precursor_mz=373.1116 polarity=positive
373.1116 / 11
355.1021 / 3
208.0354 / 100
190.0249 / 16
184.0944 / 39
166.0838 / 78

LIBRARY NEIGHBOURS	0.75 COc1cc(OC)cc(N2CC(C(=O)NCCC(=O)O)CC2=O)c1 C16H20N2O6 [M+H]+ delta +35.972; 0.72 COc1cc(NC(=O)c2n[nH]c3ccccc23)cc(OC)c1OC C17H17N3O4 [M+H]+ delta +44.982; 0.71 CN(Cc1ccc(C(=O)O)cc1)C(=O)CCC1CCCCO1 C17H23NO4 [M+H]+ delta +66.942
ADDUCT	[M+H]+
NEUTRAL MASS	372.1045
CANDIDATE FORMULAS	C13H12N10O4 (+0.1 ppm), C14H26Cl2N2O3S (+0.5 ppm), C15H15F3N4O4 (-0.6 ppm), C16H16F4N4S (+3.1 ppm), C18H23ClFO3P (-3.8 ppm); 70 CHNOPSFCl formulas within 5 ppm
FORMULA	C15H15F3N4O4
PRECURSOR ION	C15H16F3N4O4+
FRAGMENTS	190.0249 C8H4N3O3+, 184.0944 C7H13F3NO+, 166.0838 C7H11F3N+
RDBE	9
GROUPS	amide, alcohol, nitro, benzene ring, piperidine, pyrazole, trifluoromethyl
SMILES	O=C(c1n[nH]c2ccc([N+](=O)[O-])cc12)N1CCC(C(F)(F)F)C(CO)C1
NAME	[1-(5-nitro-1H-indazole-3-carbonyl)-4-(trifluoromethyl)piperidin-3-yl]methanol
INSTRUMENT	Orbitrap ID-X
COLLISION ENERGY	30% (normalized)
